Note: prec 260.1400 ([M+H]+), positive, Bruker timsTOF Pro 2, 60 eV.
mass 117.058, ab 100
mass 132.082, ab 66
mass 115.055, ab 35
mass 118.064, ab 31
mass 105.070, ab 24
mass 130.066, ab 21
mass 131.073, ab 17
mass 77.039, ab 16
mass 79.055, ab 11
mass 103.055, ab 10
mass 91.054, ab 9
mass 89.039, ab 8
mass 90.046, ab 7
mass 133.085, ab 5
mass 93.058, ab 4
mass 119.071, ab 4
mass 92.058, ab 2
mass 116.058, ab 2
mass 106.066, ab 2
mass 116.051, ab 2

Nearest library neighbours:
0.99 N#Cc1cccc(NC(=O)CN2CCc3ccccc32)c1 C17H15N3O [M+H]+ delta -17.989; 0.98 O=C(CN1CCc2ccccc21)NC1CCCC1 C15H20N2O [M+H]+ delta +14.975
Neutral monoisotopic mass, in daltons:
259.1321
Formula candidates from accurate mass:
C7H17N9S (-0.2 ppm), C14H17N3O2 (+2.5 ppm), C8H19F2N3O4 (-6.3 ppm), C9H17F4N3O (+7.5 ppm), C7H14FN9O (+8.4 ppm); 12 CHNOPSFCl formulas within 10 ppm
Determine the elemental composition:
C14H17N3O2
Fragment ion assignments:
132.082 C9H10N+; 130.066 C9H8N+; 117.058 C8H7N+; 115.055 C9H7+; 105.070 C8H9+
Translate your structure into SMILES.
O=C1CN(C(=O)CN2CCc3ccccc32)CCN1
Proposed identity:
4-[2-(2,3-dihydro-1H-indol-1-yl)acetyl]piperazin-2-one
